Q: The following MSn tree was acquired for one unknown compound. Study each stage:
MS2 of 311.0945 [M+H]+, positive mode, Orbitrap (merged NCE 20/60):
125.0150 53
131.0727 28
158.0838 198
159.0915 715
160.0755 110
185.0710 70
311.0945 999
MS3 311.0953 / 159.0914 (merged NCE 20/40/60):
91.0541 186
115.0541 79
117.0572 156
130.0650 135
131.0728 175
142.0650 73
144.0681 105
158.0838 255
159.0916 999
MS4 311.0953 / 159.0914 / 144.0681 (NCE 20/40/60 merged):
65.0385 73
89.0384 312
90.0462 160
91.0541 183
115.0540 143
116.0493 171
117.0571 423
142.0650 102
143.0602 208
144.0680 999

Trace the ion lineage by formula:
C18H16ClN2O+, minus C8H5ClO gives C10H11N2+, minus CH3 gives C9H8N2+
Empirical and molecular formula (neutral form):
C18H15ClN2O
Can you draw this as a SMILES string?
Cc1ccc2c(NC(=O)Cc3ccc(Cl)cc3)cccc2n1
